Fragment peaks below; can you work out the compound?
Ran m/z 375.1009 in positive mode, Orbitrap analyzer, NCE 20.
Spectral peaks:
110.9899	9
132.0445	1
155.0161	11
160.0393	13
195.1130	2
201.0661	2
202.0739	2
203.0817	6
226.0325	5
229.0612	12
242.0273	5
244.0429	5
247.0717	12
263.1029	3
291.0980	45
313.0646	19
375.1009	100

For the [M+H]+ case the neutral comes to 375.1009 - 1.0073 = 374.0936 Da.
Entry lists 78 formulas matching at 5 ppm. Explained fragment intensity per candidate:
C18H18N2O5S -0.1 ppm, 100%
C16H20F2N2O2S2 +0.5 ppm, 90%
C10H20ClFN6O4S -0.8 ppm, 91%
C11H18N8O3S2 -1.9 ppm, 88%
C11H24ClN4O4PS -2.2 ppm, 79%
Fragment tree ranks C18H18N2O5S first (-0.1 ppm, RDBE 11).
Observed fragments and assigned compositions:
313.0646 C16H13N2O3S+, loss of C2H6O2
291.0980 C14H15N2O5+, loss of C4H4S
247.0717 C12H11N2O4+, loss of C6H8OS
229.0612 C12H9N2O3+, loss of C6H10O2S
160.0393 C9H6NO2+, loss of C9H13NO3S
155.0161 C7H7O2S+, loss of C11H12N2O3
110.9899 C5H3OS+, loss of C13H16N2O4
Fragment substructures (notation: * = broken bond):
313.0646 *CCN1C(=O)C(O)=C(C(=O)c2cccs2)C1c1ccccn1
291.0980 *C(=O)C1=C(O)C(=O)N(CCOCCO)C1c1ccccn1
247.0717 *OCCN1C(=O)C(O)=C(C(*)=O)C1c1ccccn1
229.0612 *CCN1C(=O)C(O)=C(C(*)=O)C1c1ccccn1
Match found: C18H18N2O5S / O=C(C1=C(O)C(=O)N(CCOCCO)C1c1ccccn1)c1cccs1
